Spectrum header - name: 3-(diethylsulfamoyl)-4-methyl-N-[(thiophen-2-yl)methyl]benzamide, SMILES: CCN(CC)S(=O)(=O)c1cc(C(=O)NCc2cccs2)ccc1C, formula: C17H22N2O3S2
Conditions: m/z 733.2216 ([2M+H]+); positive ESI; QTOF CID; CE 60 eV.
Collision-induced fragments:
abundant (>30%): [97.0118 [C5H5S+], 254.0855 [C12H16NO3S+]]
less abundant (5-30%): [183.0119 [C8H7O3S+]]
CCS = 263.4
